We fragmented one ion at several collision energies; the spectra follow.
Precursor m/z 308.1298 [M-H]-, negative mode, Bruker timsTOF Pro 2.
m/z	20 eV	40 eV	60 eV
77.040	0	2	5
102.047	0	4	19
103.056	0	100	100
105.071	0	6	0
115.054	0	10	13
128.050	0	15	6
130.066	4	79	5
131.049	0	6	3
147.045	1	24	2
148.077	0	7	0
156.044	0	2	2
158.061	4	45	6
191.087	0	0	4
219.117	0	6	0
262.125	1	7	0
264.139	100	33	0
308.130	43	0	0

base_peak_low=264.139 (C18H18NO-); base_peak_high=103.056 (C8H7-)
{"fragments": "264.139 C18H18NO-, 158.061 C10H8NO-, 147.045 C9H7O2-, 130.066 C9H8N-, 128.050 C9H6N-, 115.054 C9H7-, 103.056 C8H7-, 102.047 C8H6-", "formula": "C19H19NO3", "smiles": "CCc1ccccc1C(=O)N1CCc2cccc(C(=O)O)c2C1"}
